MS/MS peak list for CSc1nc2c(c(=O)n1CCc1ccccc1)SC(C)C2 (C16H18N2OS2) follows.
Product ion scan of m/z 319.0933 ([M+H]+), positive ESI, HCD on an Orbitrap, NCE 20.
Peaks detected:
Large, 30-100%	105.0697 [C8H9+] 319.0934 [C16H19N2OS2+]
Medium, 5-30%	180.9843 215.0308 [C8H11N2OS2+]
Small, 0-5%	240.9877
